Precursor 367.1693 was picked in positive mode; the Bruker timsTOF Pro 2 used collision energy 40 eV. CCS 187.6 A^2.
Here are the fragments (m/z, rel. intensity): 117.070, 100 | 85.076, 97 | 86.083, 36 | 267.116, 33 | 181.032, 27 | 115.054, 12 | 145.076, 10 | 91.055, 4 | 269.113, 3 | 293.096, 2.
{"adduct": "[M+H]+", "neutral_mass": "366.1613", "precursor_ion": "C18H27N2O4S+", "formula": "C18H26N2O4S", "rdbe": "7", "name": "2-methylpropyl 4-(2,3-dihydro-1H-indene-5-sulfonyl)piperazine-1-carboxylate", "smiles": "O(CC(C)C)C(=O)N1CCN(S(=O)(=O)c2ccc3c(c2)CCC3)CC1"}
